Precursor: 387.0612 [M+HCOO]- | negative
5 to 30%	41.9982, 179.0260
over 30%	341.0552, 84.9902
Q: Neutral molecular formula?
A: C15H10F4N2O3
Q: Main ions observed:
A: 341.0552 C15H9F4N2O3-, 179.0260 C8H4FN2O2-, 84.9902 CF3O-, 41.9982 CNO-
Q: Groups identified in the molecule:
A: amide, benzene ring, trifluoromethyl, aryl fluoride
Q: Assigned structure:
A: NC(=O)c1cc(NC(=O)c2ccccc2OC(F)(F)F)ccc1F
Q: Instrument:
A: Orbitrap ID-X, MSn scans merged into one pseudo-MS2
Q: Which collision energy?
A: stepped or merged NCE 15/20/40/60
